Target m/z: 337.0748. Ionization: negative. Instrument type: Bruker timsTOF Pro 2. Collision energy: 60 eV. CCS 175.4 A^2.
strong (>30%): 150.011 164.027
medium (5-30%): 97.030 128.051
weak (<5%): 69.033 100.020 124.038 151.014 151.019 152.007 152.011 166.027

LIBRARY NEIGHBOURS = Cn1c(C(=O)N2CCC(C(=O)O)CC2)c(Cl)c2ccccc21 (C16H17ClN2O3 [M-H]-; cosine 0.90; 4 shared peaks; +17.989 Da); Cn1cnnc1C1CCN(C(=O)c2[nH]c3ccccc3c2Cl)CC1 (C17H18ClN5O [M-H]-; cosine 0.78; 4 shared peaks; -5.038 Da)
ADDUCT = [M-H]-
NEUTRAL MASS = 338.0833
FORMULA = C16H16ClFN2O3
RDBE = 9
SMILES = Cn1c(C(=O)N2CCC(C(F)C(=O)O)C2)c(Cl)c2ccccc21
